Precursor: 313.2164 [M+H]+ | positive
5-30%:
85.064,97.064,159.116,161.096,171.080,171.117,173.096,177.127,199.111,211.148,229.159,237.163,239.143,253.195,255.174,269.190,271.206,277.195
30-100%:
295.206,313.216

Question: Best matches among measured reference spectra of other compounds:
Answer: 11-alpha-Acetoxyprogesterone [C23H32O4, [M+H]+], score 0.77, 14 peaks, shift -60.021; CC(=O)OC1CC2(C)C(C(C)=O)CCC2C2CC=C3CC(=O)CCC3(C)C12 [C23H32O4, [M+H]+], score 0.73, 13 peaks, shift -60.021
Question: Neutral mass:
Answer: 312.2089
Question: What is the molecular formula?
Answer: C21H28O2
Question: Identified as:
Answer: Pregna-4,6-diene-3,20-dione
Question: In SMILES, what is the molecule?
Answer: CC(=O)C1CCC2C3C=CC4=CC(=O)CCC4(C)C3CCC12C
Question: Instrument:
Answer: Orbitrap ID-X
Question: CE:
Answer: NCE 20
